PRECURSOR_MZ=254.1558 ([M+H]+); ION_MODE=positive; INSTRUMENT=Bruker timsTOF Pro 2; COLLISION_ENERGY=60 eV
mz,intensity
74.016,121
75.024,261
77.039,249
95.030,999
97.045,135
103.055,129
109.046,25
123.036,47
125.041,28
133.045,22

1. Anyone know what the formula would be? C14H20FNO2
2. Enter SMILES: C1(NCC(O)COc2ccc(F)cc2)CCCC1
